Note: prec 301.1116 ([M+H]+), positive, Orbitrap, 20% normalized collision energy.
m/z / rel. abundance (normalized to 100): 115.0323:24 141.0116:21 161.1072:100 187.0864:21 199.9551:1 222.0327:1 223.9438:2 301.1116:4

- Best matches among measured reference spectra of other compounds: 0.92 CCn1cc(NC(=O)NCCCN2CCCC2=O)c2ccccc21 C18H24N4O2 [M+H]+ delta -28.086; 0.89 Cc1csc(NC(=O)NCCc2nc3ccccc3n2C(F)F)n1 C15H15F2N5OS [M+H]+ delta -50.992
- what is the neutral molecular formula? C15H16N4OS
- Precursor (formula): C15H17N4OS+
- Fragment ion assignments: 187.0864 C11H11N2O+; 161.1072 C10H13N2+; 141.0116 C5H5N2OS+; 115.0323 C4H7N2S+
- Substructures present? urea; benzene ring; indole; thiazole
- Annotated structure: CCn1cc(NC(=O)Nc2nc(C)cs2)c2ccccc21
